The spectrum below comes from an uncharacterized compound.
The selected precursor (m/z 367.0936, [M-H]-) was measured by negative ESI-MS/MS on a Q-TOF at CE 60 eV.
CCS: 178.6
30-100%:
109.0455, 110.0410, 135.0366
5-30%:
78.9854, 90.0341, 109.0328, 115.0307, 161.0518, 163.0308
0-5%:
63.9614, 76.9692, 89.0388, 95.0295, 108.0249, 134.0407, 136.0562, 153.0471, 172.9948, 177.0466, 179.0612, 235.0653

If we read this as [M-H]-, the neutral should be 367.0936 + 1.0073 = 368.1009 Da.
Elemental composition C17H18F2N2O3S (+0.7 ppm, RDBE 9), picked from 137 formulas within 10 ppm.
Formulas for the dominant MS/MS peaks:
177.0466 C9H6FN2O-, loss of C8H11FO2S
161.0518 C9H6FN2-, loss of C8H11FO3S
153.0471 C7H6FN2O-, loss of C10H11FO2S
135.0366 C7H4FN2-, loss of C10H13FO3S
110.0410 C6H5FN-, loss of C11H12FNO3S
109.0455 C7H6F-, loss of C10H11FN2O3S
108.0249 C6H3FN-, loss of C11H14FNO3S
90.0341 C6H4N-, loss of C11H13F2NO3S
78.9854 CH3O2S-, loss of C16H14F2N2O
Possible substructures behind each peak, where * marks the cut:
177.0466 *Nc1ccc(F)cc1C(=O)NC(*)C
153.0471 *NC(=O)c1cc(F)ccc1N*
110.0410 *Nc1ccc(F)cc1*
109.0455 *Cc1ccccc1F
Answer: C17H18F2N2O3S, CC(Cc1ccccc1F)NC(=O)c1cc(F)ccc1NS(C)(=O)=O
